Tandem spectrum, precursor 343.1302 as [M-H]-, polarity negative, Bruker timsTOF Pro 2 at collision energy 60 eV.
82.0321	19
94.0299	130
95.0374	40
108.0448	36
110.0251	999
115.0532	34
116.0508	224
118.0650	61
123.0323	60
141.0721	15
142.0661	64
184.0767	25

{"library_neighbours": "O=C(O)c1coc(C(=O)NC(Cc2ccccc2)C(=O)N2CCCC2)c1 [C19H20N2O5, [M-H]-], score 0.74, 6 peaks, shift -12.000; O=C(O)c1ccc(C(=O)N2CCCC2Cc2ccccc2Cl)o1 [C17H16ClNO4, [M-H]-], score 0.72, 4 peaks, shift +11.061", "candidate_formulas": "C18H20N2O5 (+0.7 ppm), C19H24N2S2 (-1.8 ppm), C16H25FN2OS2 (-5.1 ppm); 73 CHNOPSFCl formulas within 10 ppm", "formula": "C18H20N2O5", "fragments": "142.0661 C10H8N-; 123.0323 C6H5NO2-; 118.0650 C8H8N-; 116.0508 C8H6N-; 110.0251 C5H4NO2-; 108.0448 C6H6NO-; 95.0374 C5H5NO-; 94.0299 C5H4NO-", "smiles": "O=C(O)c1coc(C(=O)NCC(c2ccccc2)N2CCOCC2)c1"}
